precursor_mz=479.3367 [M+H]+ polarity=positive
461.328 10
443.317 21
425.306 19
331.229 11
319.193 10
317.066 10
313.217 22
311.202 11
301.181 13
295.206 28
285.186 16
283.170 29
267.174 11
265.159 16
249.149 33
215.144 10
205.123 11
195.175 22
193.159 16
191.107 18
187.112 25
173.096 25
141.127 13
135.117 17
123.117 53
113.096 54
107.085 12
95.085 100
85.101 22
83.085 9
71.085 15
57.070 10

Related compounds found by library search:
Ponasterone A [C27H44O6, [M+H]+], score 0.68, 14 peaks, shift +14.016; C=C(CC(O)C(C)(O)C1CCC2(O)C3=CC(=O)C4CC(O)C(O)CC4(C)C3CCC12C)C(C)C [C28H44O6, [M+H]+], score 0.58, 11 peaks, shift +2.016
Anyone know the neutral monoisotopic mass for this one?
478.3294
Best-fit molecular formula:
C28H46O6
Identify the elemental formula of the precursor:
C28H47O6+
Peak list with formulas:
283.170 C19H23O2+; 249.149 C15H21O3+; 123.117 C9H15+; 113.096 C7H13O+; 95.085 C7H11+
Structure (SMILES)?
C1CC2(O)C3=CC(=O)C4CC(O)C(O)CC4(C)C3CCC2(C)C1C(C)(O)C(O)CC(C)C(C)C
Which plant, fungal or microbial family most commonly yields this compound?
Polyporaceae
Instrument:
Orbitrap ID-X
CE:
NCE 30%
